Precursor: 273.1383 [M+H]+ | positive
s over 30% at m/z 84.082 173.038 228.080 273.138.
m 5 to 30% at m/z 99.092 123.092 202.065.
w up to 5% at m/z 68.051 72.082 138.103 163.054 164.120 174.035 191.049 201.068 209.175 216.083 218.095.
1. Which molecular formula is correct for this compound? C11H20N4O2S
2. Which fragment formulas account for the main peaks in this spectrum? 228.080 C9H14N3O2S+; 202.065 C7H12N3O2S+; 173.038 C6H9N2O2S+; 99.092 C5H11N2+; 84.082 C5H10N+
3. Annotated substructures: tertiary amine; sulfonamide; imidazole
4. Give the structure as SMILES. O=S(=O)(c1cn(CC)c(C)n1)N1CC(N(C)C)C1
5. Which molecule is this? 1-[(1-ethyl-2-methyl-1H-imidazol-4-yl)sulfonyl]-N,N-dimethylazetidin-3-amine
6. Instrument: Bruker timsTOF Pro 2
7. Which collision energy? 20 eV
8. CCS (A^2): 162.7
